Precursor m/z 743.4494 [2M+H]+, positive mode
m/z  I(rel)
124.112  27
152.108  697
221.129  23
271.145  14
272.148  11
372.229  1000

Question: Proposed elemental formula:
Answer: C21H29N3O3
Question: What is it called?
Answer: 1-cyclopropyl-N-[4-methoxy-3-(2-oxopiperidin-1-yl)phenyl]piperidine-4-carboxamide
Question: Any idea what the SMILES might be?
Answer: COc1ccc(NC(=O)C2CCN(C3CC3)CC2)cc1N1CCCCC1=O
Question: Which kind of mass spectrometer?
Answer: Bruker timsTOF Pro 2
Question: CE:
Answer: 60 eV
Question: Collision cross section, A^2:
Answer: 271.8
